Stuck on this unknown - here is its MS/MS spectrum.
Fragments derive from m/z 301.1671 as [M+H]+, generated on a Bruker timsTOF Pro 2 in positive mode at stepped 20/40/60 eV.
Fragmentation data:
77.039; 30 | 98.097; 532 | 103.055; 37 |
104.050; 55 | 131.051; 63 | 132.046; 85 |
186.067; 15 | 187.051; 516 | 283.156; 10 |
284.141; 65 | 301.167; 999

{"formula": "C16H20N4O2", "smiles": "O=C(NCC1CCNCC1)c1cc(-c2ccccc2O)[nH]n1", "name": "5-(2-hydroxyphenyl)-N-[(piperidin-4-yl)methyl]-1H-pyrazole-3-carboxamide"}
